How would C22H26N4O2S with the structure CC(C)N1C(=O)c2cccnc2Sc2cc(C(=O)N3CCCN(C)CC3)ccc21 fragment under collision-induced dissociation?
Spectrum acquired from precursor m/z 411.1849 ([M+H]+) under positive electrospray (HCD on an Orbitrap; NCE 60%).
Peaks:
above 30% of base peak: 227.0272 255.0224
5-30%: 199.0322 297.0694
below 5%: 183.0549 212.0163 223.0500
